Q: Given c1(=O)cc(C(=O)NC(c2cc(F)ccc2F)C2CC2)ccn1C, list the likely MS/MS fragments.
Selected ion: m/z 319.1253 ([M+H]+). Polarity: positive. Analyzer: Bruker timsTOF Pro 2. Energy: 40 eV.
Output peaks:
abundant (>30%): 109.0529 / 153.0666 [C7H9N2O2+]
less abundant (5-30%): 127.0359 [C7H5F2+]
low abundance (<5%): 80.0498 [C5H6N+] / 98.0966 / 108.0450 / 167.0670 [C10H9F2+] / 319.1244 [C17H17F2N2O2+]
CCS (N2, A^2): 180.8
